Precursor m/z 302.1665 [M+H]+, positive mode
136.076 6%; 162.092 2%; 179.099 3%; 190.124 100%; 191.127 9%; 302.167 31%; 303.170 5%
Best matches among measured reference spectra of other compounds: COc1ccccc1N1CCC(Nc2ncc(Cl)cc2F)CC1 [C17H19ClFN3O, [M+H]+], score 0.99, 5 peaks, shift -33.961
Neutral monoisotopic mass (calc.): 301.1590
Molecular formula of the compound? C17H20FN3O
Assign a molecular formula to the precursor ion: C17H21FN3O+
Note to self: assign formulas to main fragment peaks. 190.124 C12H16NO+, 136.076 C8H10NO+
Double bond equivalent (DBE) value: 9
Output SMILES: COc1ccccc1N1CCC(Nc2ncccc2F)CC1
Instrument: Bruker timsTOF Pro 2
Collision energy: 20 eV
Collision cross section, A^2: 166.5
